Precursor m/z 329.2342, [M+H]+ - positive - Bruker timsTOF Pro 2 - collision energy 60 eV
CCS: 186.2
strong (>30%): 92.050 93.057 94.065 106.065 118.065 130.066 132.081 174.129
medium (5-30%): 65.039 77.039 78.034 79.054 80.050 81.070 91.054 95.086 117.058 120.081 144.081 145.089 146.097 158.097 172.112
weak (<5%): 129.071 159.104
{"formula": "C19H28N4O", "groups": "secondary amine, pyridine", "smiles": "CC(C)Cc1noc(CNC(c2cccnc2)C2CCCCC2)n1"}
